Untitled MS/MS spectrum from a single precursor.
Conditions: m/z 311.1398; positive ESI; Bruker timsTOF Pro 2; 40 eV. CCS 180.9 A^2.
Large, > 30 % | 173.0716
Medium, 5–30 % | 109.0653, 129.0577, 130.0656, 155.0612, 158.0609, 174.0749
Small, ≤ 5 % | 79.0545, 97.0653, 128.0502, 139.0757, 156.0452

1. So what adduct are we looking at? [M+H]+
2. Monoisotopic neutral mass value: 310.1317
3. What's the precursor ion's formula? C18H19N2O3+
4. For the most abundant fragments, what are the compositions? 173.0716 C10H9N2O+; 158.0609 C10H8NO+; 130.0656 C9H8N+
5. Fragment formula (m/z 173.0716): C10H9N2O+
6. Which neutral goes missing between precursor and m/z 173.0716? C8H10O2
7. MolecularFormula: C18H18N2O3
8. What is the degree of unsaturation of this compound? 11
9. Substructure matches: amide, methoxy, benzene ring, pyridine, furan
10. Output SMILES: COCC(NC(=O)c1cccc2ncccc12)c1ccc(C)o1
